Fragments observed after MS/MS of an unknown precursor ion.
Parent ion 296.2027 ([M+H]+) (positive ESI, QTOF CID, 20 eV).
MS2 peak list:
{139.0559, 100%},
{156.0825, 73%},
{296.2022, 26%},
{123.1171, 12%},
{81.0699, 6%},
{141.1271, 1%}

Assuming [M+H]+, what neutral mass results? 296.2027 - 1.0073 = 295.1954 Da.
Candidate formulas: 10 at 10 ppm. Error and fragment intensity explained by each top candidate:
C17H26FNO2 +2.3 ppm, 100%
C9H25N7O4 -4.7 ppm, 91%
C17H29NOS -5.3 ppm, 62%
C20H25NO +6.1 ppm, 100%
Fragments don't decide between C17H26FNO2 and C20H25NO here. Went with C17H26FNO2 (+2.3 ppm, RDBE 5).
Identify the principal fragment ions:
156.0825 C8H11FNO+, loss of C9H16O
139.0559 C8H8FO+, loss of C9H19NO
123.1171 C9H15+, loss of C8H12FNO2
81.0699 C6H9+, loss of C11H18FNO2
Observed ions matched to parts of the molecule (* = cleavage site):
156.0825 *NCc1cc(OC)ccc1F
139.0559 *Cc1cc(OC)ccc1F
123.1171 *CC(*)(C)C1CCCCC1
81.0699 *C1CCCCC1
Output: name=2-cyclohexyl-2-{[(2-fluoro-5-methoxyphenyl)methyl]amino}propan-1-ol; formula=C17H26FNO2; smiles=COc1ccc(F)c(CNC(C)(CO)C2CCCCC2)c1
